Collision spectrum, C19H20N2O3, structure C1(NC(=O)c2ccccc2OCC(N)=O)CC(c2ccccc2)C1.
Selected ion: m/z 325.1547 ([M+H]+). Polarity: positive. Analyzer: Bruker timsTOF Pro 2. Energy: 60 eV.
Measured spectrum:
65.0389;7 = C5H5+ / 84.0811;3 / 91.0549;19 = C7H7+
93.0343;21 = C6H5O+ / 115.0554;2 = C9H7+ / 116.0625;5 = C9H8+
121.0295;100 = C7H5O2+ / 127.0554;3 = C10H7+ / 129.0709;3 = C10H9+
131.0862;3 = C10H11+
Ion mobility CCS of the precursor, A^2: 185.0
